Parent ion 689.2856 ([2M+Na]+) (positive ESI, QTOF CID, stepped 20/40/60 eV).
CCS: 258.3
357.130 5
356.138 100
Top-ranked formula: C20H19N3O2
